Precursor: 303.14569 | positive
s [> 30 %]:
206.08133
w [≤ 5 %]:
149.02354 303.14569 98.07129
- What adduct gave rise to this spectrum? [M+H]+
- MolecularFormula: C15H18N4O3
- Substructures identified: amide; benzene ring
- Suggested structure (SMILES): Cc1nc(C)n(C(C)CNC(=O)c2ccc3c(c2)OCO3)n1
- Instrument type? Orbitrap ID-X
- CE: NCE 20%
